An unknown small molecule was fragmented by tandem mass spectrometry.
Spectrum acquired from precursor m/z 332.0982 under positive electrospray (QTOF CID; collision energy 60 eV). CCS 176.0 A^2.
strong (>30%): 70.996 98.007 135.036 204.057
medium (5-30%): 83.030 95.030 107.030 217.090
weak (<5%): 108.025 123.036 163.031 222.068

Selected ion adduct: [M+H]+
Predicted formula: C15H14FN5OS
Report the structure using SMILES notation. Cc1nc(C(=O)N(C)Cc2cscn2)nn1-c1ccc(F)cc1
